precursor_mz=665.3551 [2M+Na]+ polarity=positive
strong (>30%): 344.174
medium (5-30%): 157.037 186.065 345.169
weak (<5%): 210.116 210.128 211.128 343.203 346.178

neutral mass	321.1841
formula	C20H23N3O
precursor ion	C40H46N6NaO2+
fragments	344.174 C20H23N3NaO+; 186.065 C8H9N3NaO+; 157.037 C7H6N2NaO+
smiles	O=C(NCc1ccccn1)N1CC2CCCCC21c1ccccc1
instrument	Bruker timsTOF Pro 2
collision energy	60 eV
ccs	254.3
